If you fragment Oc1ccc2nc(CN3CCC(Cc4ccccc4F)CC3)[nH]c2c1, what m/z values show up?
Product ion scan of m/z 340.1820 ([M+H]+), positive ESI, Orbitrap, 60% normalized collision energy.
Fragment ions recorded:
206.134  1000
194.134  411
147.055  958
120.044  43
109.045  396
96.081  61
70.065  602
44.049  221
